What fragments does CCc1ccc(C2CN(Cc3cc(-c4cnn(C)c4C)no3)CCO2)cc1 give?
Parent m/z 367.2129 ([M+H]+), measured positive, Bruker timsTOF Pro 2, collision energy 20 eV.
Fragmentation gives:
176.084 | 0.075; 191.131 | 0.115; 204.139 | 0.404; 219.125 | 1.000; 256.135 | 0.096; 266.166 | 0.093; 322.180 | 0.050; 367.214 | 0.974
Ion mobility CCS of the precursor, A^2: 203.8
